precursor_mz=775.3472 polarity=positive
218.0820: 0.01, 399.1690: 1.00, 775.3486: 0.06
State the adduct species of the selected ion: [2M+Na]+
Neutral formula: C23H24N2O3
What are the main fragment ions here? 399.1690 C23H24N2NaO3+
Identify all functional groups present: amide; phenol; benzene ring; pyrrolidine
Identify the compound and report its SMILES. O=C(C1CCCN1C(=O)c1ccccc1O)N1CC2(CCC2)c2ccccc21
MS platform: Bruker timsTOF Pro 2
Energy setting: 20 eV
Collision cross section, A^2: 274.9
